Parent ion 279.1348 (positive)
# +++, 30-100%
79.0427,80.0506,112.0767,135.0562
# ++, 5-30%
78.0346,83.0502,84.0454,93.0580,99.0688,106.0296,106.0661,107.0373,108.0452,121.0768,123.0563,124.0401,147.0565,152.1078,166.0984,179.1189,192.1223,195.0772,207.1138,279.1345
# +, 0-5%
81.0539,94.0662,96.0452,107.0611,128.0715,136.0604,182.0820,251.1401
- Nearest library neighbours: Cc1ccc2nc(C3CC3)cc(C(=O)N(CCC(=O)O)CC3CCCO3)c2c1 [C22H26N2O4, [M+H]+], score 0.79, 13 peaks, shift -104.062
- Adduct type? [M+H]+
- Deduce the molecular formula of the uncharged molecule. C14H18N2O4
- Write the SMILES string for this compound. O=C(O)CCN(CC1CCCO1)C(=O)c1ccncc1
- Instrument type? Bruker timsTOF Pro 2
- Collision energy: 40 eV
- Collision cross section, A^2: 166.8
